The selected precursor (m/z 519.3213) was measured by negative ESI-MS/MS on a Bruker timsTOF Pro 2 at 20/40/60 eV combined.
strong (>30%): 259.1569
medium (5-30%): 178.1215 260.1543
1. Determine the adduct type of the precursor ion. [2M-H]-
2. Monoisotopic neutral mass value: 260.1637
3. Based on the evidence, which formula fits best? C14H20N4O
4. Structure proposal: O=C(NCc1nnc[nH]1)C12CC3CC(CC(C3)C1)C2
5. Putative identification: N-[(4H-1,2,4-triazol-3-yl)methyl]adamantane-1-carboxamide
